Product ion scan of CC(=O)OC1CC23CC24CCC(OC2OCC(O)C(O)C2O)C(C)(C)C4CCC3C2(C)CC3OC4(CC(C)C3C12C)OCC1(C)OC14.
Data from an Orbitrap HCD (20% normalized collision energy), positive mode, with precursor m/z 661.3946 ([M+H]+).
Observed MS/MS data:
469.3304 35
451.3215 100
433.3096 43
365.2845 31
311.2383 27
187.1477 25
73.0279 27
